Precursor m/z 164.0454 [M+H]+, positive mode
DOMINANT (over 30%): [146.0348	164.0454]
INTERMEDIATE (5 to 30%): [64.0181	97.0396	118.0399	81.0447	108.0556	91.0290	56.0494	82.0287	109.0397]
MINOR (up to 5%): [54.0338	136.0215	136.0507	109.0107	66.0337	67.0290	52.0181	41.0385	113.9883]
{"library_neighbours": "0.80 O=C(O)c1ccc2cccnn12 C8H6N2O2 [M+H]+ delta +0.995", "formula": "C7H5N3O2", "fragments": "146.0348 C7H4N3O+, 136.0507 C6H6N3O+, 118.0399 C6H4N3+", "rdbe": "7", "smiles": "O=C(O)c1cnn2cccnc12", "instrument": "Orbitrap ID-X, MSn scans merged into one pseudo-MS2", "collision_energy": "stepped or merged NCE 20/40/60"}
